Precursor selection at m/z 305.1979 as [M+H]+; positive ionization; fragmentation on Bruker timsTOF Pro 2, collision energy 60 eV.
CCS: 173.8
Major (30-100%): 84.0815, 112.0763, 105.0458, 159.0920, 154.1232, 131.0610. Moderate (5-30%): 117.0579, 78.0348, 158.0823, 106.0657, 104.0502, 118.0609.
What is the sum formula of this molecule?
C16H24N4O2
In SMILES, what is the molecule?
c1ccc(C(=O)NC)nc1N1CCCC(NC(=O)C(C)C)C1
